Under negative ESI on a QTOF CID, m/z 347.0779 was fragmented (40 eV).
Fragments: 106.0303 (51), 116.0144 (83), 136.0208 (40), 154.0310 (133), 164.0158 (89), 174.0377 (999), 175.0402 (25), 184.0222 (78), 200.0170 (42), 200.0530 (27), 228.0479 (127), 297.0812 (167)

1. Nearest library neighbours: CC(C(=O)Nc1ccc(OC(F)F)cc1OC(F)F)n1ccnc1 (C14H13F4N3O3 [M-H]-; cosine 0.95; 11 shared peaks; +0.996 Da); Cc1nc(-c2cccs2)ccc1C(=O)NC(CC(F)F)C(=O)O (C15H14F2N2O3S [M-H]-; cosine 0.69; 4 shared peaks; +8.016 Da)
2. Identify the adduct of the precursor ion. [M-H]-
3. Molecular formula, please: C13H12F4N4O3
4. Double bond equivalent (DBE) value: 8
5. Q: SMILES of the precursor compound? FC(F)Oc1ccc(NC(=O)C(C)n2cncn2)c(OC(F)F)c1
